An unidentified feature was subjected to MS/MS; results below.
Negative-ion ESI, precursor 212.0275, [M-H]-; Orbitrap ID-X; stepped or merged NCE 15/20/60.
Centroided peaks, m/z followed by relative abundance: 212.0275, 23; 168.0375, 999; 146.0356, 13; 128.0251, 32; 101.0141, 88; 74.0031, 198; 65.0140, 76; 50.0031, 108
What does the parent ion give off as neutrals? CO2 (carbon dioxide) to 168.0375. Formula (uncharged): C8H5F2N3O2. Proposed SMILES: O=C(O)c1cc2nc(C(F)F)ccn2n1. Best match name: 5-(DIFLUOROMETHYL)PYRAZOLO[1,5-A]PYRIMIDINE-2-CARBOXYLIC ACID.
